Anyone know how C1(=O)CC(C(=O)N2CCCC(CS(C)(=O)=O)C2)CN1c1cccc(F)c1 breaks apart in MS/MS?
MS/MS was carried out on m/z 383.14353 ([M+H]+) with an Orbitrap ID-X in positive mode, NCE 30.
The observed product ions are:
81.06978 2 C6H9+
124.05558 80 C7H7FN+
178.06651 2 C10H9FNO+
178.08962 8 C7H16NO2S+
180.10190 3 C10H14NO2+
232.10031 49 C10H18NO3S+
260.09512 100 C11H18NO4S+
